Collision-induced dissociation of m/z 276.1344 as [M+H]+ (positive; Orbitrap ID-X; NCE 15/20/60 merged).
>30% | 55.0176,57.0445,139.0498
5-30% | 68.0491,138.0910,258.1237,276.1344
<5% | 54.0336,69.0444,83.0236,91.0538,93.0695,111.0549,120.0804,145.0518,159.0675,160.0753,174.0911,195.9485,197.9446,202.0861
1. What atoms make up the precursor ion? C14H18N3O3+
2. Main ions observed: 258.1237 C14H16N3O2+; 139.0498 C6H7N2O2+; 138.0910 C8H12NO+; 57.0445 C2H5N2+; 55.0176 C3H3O+
3. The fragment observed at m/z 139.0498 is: C6H7N2O2+
4. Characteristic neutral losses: H2O (water) to 258.1237
5. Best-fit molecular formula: C14H17N3O3
6. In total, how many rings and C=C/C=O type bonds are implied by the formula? 8
7. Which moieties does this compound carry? amide, phenol, benzene ring
8. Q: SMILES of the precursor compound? CCc1ccc(O)c(NC(=O)CCc2nc(C)no2)c1
